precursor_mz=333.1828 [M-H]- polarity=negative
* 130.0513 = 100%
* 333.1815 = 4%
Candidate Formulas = C18H26N2O4 (+2.5 ppm), C16H28F2N2OS (+3.1 ppm), C19H27FN2S (+6.5 ppm), C13H24F2N6O2 (-8.4 ppm); 29 CHNOPSFCl formulas within 10 ppm
Formula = C18H26N2O4
Fragments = 130.0513 C5H8NO3-
Smiles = CC(C)C(CNC(=O)N1CCOC(C(=O)O)C1)Cc1ccccc1
Instrument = Bruker timsTOF Pro 2
Collision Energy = 20/40/60 eV combined
Ccs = 181.2
